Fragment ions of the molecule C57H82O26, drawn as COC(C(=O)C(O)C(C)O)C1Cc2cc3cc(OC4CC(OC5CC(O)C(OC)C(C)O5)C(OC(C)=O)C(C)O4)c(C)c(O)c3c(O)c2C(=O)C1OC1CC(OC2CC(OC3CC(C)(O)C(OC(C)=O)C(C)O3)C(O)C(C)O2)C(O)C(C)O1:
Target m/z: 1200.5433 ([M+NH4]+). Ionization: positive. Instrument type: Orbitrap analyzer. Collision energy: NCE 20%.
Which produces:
m/z  Relative intensity
95.0488  16.5
97.0645  9.2
109.0646  32.3
113.0596  10.2
127.0751  24.9
169.0858  9.7
187.0966  38.0
359.1129  100.0
421.1500  12.3
